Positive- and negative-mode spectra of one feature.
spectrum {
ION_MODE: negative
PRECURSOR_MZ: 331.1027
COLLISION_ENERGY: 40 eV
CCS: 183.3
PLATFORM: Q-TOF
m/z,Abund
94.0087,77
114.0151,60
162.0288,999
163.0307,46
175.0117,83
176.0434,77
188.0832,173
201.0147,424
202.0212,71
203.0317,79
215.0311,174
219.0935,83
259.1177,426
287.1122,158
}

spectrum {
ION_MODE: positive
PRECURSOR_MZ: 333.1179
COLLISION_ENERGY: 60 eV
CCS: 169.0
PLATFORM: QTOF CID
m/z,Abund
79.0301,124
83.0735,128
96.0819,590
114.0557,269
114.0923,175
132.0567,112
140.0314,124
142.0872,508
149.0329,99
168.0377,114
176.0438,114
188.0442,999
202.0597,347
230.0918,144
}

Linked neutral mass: 332.1100 from 331.1027 as [M-H]-; 332.1106 from 333.1179 as [M+H]+
formula: C13H15F3N4O3
fragments: from the [M-H]- precursor, 287.1122 C12H14F3N4O-, 259.1177 C11H14F3N4-, 188.0832 C10H10N3O-, 176.0434 C6H5F3N3-, 162.0288 C5H3F3N3-
smiles: O=C(O)CN1CCCCC(Nc2ccc(C(F)(F)F)nn2)C1=O
name: 2-(2-oxo-3-{[6-(trifluoromethyl)pyridazin-3-yl]amino}azepan-1-yl)acetic acid
